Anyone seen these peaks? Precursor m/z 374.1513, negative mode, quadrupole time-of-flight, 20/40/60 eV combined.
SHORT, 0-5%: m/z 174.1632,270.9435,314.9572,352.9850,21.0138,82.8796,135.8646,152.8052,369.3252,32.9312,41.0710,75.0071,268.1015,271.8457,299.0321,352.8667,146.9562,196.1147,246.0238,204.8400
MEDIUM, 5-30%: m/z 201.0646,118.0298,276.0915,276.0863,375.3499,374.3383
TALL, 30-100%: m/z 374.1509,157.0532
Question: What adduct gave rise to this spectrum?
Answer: [M-H]-
Question: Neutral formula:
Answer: C22H21N3O3
Question: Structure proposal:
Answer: COc1ccc2nc(C)c(C(=O)Nc3cccc(C(=O)NC4CC4)c3)cc2c1
Question: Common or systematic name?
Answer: N-[3-(cyclopropylcarbamoyl)phenyl]-6-methoxy-2-methylquinoline-3-carboxamide
